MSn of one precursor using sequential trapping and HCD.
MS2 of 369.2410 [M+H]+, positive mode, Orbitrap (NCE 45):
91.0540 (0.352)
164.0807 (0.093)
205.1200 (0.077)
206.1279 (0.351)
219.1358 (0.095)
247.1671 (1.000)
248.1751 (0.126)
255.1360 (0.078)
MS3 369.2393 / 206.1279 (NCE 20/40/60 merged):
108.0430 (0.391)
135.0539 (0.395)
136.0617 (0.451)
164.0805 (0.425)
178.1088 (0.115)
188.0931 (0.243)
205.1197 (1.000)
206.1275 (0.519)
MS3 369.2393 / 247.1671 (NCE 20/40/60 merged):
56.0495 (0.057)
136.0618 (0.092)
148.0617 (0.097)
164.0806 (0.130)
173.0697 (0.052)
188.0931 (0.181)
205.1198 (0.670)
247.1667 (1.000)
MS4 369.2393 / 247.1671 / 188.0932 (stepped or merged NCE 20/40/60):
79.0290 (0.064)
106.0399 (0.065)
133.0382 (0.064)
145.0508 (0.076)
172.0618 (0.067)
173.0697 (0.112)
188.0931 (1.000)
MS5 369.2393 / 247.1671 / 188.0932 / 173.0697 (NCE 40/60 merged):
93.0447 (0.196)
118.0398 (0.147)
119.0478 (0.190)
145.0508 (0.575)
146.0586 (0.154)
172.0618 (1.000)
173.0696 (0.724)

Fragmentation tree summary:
C20H29N6O+, minus C8H10O gives C12H19N6+, minus C3H9N gives C9H10N5+, minus CH3 gives C8H7N5+
{"formula": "C20H28N6O", "class": "Imidazopyrimidines / Purines and purine derivatives", "smiles": "n1cn(C(C)C)c2nc(NC(CC)CO)nc(N(C)Cc3ccccc3)c12", "name": "Aftin-4"}
